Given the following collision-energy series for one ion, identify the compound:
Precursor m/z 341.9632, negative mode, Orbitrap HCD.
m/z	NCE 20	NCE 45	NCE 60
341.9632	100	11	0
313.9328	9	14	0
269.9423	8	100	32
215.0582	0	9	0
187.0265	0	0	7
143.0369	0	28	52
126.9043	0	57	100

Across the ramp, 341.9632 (C12H9INO3-) is the base peak at the low end and 126.9043 (I-) at the high end.
What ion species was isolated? [M-H]-
Main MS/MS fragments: 313.9328 C10H5INO3-; 269.9423 C9H5INO-; 143.0369 C9H5NO-; 126.9043 I-
From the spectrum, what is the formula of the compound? C12H10INO3
Q: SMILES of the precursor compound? CCOC(=O)c1c[nH]c2c(I)cccc2c1=O
